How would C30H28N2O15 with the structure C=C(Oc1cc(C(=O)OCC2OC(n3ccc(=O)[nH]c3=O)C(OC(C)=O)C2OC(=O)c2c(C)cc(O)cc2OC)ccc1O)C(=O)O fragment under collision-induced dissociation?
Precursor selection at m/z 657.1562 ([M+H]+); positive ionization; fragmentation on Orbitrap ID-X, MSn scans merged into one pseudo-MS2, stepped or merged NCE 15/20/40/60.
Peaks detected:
165.0548 100 C9H9O3+
122.0362 29 C7H6O2+
66.0464 20 C5H6+
94.0413 16 C6H6O+
77.0385 10 C6H5+
150.0312 8 C8H6O3+
107.0492 6 C7H7O+
79.0542 6 C6H7+
